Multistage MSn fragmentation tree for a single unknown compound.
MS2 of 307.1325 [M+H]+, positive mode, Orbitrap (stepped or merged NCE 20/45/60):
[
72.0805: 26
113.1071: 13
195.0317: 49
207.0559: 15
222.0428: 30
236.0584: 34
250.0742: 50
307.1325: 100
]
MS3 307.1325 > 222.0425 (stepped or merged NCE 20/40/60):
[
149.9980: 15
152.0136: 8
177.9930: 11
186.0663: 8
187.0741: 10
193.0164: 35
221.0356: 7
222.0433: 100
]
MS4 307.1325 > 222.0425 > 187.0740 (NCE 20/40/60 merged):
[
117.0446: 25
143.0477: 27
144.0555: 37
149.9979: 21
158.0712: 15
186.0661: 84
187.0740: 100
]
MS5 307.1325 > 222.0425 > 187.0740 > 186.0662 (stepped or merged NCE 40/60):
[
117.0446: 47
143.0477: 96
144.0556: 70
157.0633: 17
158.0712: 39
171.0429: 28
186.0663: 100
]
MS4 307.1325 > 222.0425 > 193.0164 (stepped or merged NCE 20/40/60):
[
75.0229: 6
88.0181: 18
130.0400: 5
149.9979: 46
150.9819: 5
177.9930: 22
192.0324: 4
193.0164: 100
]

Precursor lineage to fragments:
C15H20ClN4O+ -(C5H11N)-> C10H9ClN3O+ -(Cl)-> C10H9N3O+ -(H)-> C10H8N3O+
C15H20ClN4O+ -(C5H11N)-> C10H9ClN3O+ -(CH3N)-> C9H6ClN2O+
What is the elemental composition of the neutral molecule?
C15H19ClN4O
Annotated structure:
COc1cc2ncnc(N3CCCN(C)CC3)c2cc1Cl
